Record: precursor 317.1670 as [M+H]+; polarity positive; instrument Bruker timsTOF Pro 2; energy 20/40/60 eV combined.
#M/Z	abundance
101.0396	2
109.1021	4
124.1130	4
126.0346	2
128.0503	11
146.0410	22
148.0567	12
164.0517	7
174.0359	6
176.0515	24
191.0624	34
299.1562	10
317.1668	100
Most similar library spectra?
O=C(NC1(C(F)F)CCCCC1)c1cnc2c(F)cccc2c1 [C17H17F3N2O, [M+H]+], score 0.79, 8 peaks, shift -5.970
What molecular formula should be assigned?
C18H21FN2O2
Resolved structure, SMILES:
C1CC(NC(=O)c2cnc3c(F)cccc3c2)CCC1(O)CC
